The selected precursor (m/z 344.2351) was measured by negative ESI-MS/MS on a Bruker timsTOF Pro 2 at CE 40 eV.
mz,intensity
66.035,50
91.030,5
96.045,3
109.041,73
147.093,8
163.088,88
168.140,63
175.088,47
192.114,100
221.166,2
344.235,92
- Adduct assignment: [M-H]-
- what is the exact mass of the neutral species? 345.2416
- PRECURSOR_FORMULA: C20H30N3O2-
- Fragment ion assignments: 192.114 C10H14N3O-, 175.088 C10H11N2O-, 168.140 C10H18NO-, 163.088 C9H11N2O-, 147.093 C9H11N2-, 109.041 C5H5N2O-, 91.030 C5H3N2-, 66.035 C4H4N-
- Ion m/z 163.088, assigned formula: C9H11N2O-
- Identify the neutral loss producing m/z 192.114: C10H16O
- Neutral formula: C20H31N3O2
- how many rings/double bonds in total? 7
- Notes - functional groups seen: amide, piperidine
- What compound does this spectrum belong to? N-{1-[(1r,4r)-4-(propan-2-yl)cyclohexanecarbonyl]piperidin-4-yl}-1H-pyrrole-2-carboxamide
- Structure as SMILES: CC(C)C1CCC(C(=O)N2CCC(NC(=O)c3ccc[nH]3)CC2)CC1
